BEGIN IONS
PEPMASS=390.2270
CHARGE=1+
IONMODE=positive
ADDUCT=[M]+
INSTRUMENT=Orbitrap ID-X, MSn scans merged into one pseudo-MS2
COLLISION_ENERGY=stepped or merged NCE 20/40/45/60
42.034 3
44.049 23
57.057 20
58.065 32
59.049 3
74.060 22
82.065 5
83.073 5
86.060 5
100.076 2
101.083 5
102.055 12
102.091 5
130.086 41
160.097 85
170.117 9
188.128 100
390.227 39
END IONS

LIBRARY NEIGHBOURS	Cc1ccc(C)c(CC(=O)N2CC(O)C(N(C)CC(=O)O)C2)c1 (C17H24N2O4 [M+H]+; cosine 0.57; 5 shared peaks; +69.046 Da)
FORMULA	C22H32NO5+
GROUPS	ester; alcohol; quaternary ammonium; benzene ring; pyrrolidine
SMILES	c1cccc(C(O)(C(=O)OC2CC[N+](C)(CC(=O)OCC)C2)C2CCCC2)c1
NAME	Sofpironium
